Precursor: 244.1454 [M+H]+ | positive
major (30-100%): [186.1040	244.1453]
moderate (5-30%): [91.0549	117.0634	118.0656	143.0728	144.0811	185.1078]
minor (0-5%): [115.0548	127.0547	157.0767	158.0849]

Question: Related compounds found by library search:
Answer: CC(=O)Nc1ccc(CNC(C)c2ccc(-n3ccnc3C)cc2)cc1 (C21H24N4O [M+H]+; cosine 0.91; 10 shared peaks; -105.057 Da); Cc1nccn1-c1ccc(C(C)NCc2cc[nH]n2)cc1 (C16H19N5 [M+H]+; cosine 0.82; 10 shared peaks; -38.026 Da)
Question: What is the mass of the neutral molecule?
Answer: 243.1372
Question: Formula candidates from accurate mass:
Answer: C13H22ClNO (-3.6 ppm), C14H17N3O (+4.0 ppm), C9H17F4N3 (+9.3 ppm), C11H21N3OS (-9.9 ppm); 8 CHNOPSFCl formulas within 10 ppm
Question: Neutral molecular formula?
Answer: C14H17N3O
Question: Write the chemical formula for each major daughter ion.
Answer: 186.1040 C11H12N3+, 185.1078 C12H13N2+, 158.0849 C10H10N2+, 144.0811 C10H10N+, 143.0728 C10H9N+, 118.0656 C8H8N+, 91.0549 C7H7+
Question: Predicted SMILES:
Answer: CC(=O)NC(C)c1ccc(-n2ccnc2C)cc1
Question: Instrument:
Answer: Bruker timsTOF Pro 2
Question: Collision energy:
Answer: stepped 20/40/60 eV
